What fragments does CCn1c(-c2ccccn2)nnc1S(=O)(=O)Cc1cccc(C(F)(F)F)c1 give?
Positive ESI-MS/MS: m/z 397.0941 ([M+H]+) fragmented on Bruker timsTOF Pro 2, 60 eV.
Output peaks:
78.0337: 6, 105.0449: 10, 109.0450: 29, 134.0407: 6, 139.0355: 5, 159.0419: 100, 161.0515: 4, 217.0718: 6, 218.0730: 9, 238.0786: 8, 245.0827: 7, 265.0888: 5
